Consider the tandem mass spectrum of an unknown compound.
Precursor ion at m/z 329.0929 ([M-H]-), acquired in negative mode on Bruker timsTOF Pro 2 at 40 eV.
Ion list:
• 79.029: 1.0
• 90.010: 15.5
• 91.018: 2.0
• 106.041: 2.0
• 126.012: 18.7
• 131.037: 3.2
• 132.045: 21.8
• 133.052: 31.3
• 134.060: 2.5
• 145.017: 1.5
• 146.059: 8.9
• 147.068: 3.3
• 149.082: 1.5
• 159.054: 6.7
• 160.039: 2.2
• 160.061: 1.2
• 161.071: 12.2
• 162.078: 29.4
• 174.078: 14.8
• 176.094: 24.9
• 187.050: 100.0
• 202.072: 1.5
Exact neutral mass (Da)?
330.0996
Formula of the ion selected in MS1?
C15H14ClN6O-
For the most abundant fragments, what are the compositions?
176.094 C8H10N5-; 174.078 C8H8N5-; 162.078 C7H8N5-; 161.071 C9H9N2O-; 146.059 C9H8NO-; 133.052 C6H5N4-; 132.045 C8H6NO-; 126.012 C6H5ClN-
Determine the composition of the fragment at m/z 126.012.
C6H5ClN-
Neutral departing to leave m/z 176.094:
C7H4ClNO
Neutral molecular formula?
C15H15ClN6O
Degree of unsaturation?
11
Which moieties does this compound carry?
amide, aniline nitrogen, benzene ring, pyrazole, pyrimidine, aryl chloride
Report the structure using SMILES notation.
CN(CC(=O)Nc1ccc(Cl)cc1)c1ncnc2c1cnn2C
